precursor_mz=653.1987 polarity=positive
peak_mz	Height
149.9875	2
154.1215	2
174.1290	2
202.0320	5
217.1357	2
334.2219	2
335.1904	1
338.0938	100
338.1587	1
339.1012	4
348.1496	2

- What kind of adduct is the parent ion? [2M+Na]+
- What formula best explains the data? C16H17N3O2S
- What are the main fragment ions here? 202.0320 C11H8NOS+
- Groups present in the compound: amide, lactam, benzene ring, thiazole
- Structural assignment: Cc1nc(-c2ccccc2)c(C(=O)NC2CCN(C)C2=O)s1
- MS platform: Bruker timsTOF Pro 2
- Energy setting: 60 eV
- CCS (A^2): 246.4
